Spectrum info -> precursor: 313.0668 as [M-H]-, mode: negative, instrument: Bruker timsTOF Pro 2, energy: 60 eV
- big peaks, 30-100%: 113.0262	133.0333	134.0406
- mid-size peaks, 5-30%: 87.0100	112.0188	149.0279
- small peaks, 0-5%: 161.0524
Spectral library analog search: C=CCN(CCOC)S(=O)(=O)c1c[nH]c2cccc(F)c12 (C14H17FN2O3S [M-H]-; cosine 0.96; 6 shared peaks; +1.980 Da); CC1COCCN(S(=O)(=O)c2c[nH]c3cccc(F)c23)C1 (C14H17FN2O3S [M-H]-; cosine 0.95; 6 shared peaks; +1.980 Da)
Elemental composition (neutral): C13H15FN2O4S
Loss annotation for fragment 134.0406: C5H9NO4S
What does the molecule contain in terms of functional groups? ester; methoxy; sulfonamide; benzene ring; indole; aryl fluoride
Canonical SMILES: COC(=O)C(C)N(C)S(=O)(=O)c1c[nH]c2cccc(F)c12
